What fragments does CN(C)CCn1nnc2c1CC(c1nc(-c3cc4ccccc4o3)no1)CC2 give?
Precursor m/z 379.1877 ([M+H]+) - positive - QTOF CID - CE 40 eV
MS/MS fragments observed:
(72.0809, 999)[C4H10N+] (122.0969, 335) (120.0813, 329) (165.1390, 147) (151.1238, 108) (70.0654, 102)[C4H8N+]
(108.0815, 96) (79.0545, 57) (134.0966, 49) (94.0659, 47) (77.0389, 46)[C6H5+] (93.0699, 42)
(103.0548, 40) (118.0660, 36) (85.0762, 34) (105.0693, 30)
